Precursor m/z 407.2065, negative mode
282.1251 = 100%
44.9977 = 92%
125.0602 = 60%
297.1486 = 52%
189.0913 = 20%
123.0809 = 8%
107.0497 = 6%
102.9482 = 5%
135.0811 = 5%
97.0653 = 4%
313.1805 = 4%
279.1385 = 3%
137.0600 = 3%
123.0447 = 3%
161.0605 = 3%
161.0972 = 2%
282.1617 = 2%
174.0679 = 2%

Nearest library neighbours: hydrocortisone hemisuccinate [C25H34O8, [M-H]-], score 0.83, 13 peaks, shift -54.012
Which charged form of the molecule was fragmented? [M+HCOO]-
Give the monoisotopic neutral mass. 362.2093
Give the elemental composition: C21H30O5
Major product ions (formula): 297.1486 C19H21O3-; 282.1251 C18H18O3-; 189.0913 C12H13O2-; 135.0811 C9H11O-; 125.0602 C7H9O2-; 123.0809 C8H11O-; 107.0497 C7H7O-; 97.0653 C6H9O-
Class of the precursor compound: Steroids and steroid derivatives / Hydroxysteroids
Where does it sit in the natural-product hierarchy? Terpenoids / Steroids
Name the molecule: hydrocortisone
SMILES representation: CC12CCC(=O)C=C1CCC1C2C(O)CC2(C)C1CCC2(O)C(=O)CO
Organism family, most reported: Hominidae
Instrument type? Orbitrap ID-X
Which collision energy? 60% (normalized)
